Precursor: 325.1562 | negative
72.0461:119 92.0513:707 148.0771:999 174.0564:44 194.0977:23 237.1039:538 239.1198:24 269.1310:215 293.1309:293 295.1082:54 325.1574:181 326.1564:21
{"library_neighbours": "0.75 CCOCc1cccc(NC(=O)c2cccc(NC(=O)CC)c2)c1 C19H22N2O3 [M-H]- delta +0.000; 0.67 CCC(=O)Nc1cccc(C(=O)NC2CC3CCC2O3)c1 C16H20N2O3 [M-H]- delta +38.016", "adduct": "[M-H]-", "formula": "C19H22N2O3", "neutral_losses": "CH4O (methanol) to 293.1309", "smiles": "O=C(CC)Nc1cccc(C(=O)Nc2cccc(C(C)OC)c2)c1", "instrument": "Bruker timsTOF Pro 2", "collision_energy": "40 eV", "ccs": "191.9"}
